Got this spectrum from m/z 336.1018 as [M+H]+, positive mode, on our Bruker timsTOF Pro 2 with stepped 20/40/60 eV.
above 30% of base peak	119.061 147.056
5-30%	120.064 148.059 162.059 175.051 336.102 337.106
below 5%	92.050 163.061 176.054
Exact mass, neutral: 335.0940. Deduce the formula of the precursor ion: C15H18N3O4S+. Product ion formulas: 175.051 C9H7N2O2+, 162.059 C6H12NO2S+, 147.056 C8H7N2O+, 119.061 C7H7N2+, 92.050 C6H6N+. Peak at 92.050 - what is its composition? C6H6N+. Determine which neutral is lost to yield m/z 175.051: C6H11NO2S. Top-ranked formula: C15H17N3O4S. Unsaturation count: 9. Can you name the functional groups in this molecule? amide, sulfone, benzene ring, pyrrolidine, imidazole. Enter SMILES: O=C(Cn1c(=O)[nH]c2ccccc21)N1CC2CCS(=O)(=O)C2C1.
